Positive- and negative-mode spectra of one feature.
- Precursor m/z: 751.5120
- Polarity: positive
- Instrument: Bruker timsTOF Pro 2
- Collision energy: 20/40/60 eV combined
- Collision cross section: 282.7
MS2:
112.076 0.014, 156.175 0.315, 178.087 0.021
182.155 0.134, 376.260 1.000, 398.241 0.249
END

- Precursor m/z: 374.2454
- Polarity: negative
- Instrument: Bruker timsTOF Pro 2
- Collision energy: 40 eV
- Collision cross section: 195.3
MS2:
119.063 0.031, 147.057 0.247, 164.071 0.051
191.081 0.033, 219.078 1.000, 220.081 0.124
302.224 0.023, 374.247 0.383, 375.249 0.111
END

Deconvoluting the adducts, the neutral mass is 375.2524 from 751.5120 as [2M+H]+, 375.2527 from 374.2454 as [M-H]-.
- Give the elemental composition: C21H33N3O3
- Identify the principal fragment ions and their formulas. from the [M-H]- precursor, 219.078 C11H11N2O3-; 191.081 C10H11N2O2-; 164.071 C9H10NO2-; 147.057 C8H7N2O-; 119.063 C7H7N2-
- Tentative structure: COCC(=O)Nc1cccc(CNC(=O)N2CCC(C)(C)CC(C)(C)C2)c1
